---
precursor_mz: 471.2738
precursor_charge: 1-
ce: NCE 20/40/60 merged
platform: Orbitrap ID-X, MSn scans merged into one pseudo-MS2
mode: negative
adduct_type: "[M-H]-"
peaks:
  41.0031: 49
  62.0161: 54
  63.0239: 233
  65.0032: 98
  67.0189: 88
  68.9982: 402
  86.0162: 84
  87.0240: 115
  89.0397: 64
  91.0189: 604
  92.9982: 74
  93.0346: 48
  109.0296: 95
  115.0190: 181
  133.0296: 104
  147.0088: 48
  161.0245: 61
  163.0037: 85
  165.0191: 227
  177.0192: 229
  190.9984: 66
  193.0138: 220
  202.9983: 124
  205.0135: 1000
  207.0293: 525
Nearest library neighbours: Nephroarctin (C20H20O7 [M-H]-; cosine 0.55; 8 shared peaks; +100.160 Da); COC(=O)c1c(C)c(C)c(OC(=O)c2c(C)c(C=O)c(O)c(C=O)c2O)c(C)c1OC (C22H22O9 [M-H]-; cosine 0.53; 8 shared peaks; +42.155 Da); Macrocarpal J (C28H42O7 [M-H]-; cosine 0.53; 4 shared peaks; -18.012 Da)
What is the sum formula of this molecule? C28H40O6
Groups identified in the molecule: aldehyde; phenol; alcohol; benzene ring
Which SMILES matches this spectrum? CC(C)CC(c1c(O)c(C=O)c(O)c(C=O)c1O)C1(C)CCC2C1C1C(CCC2(C)O)C1(C)C
